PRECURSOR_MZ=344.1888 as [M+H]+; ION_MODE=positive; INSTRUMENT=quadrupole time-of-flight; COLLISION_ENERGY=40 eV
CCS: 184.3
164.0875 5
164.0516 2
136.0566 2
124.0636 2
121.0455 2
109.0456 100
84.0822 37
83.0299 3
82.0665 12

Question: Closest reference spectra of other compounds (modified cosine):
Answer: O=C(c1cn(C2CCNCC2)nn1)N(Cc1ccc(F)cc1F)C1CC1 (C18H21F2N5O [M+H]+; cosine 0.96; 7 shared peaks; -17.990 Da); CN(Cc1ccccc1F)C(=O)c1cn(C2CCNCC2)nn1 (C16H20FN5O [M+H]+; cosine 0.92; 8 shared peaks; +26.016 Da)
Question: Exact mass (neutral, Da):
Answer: 343.1808
Question: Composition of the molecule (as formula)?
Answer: C18H22FN5O
Question: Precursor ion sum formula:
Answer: C18H23FN5O+
Question: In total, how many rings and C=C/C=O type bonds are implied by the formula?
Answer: 10
Question: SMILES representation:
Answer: O=C(c1cn(C2CCNCC2)nn1)N(Cc1ccccc1F)C1CC1
